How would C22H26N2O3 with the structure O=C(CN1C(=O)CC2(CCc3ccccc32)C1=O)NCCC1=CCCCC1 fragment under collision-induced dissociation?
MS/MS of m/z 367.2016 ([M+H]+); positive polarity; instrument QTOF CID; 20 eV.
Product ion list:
Dominant (30-100%): m/z 242.0817 [C14H12NO3+] 259.1084 [C14H15N2O3+] 367.2029 [C22H27N2O3+]
Intermediate (5-30%): m/z 109.1018 [C8H13+] 186.0927 [C12H12NO+] 214.0872 [C13H12NO2+]
Collision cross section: 189.3
